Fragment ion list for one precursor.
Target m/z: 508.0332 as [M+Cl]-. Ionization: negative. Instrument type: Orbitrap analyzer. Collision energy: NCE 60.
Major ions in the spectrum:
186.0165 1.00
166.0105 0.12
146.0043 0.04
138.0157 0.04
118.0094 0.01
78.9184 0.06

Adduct [M+Cl]- -> M = 508.0332 - 34.9694 = 473.0638 Da
Formula: C20H13F6N3O2S, +1.1 ppm, RDBE 13 (one of 207 candidates at 5 ppm).
With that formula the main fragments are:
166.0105 C8H2F2NO-, loss of C12H11ClF4N2OS
146.0043 C8HFNO-, loss of C12H12ClF5N2OS
138.0157 C7H2F2N-, loss of C13H11ClF4N2O2S
Class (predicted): Benzene and substituted derivatives / Benzoic acids and derivatives
Answer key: Monepantel (C20H13F6N3O2S); SMILES CC(C#N)(COc1cc(C#N)ccc1C(F)(F)F)NC(=O)c1ccc(SC(F)(F)F)cc1
No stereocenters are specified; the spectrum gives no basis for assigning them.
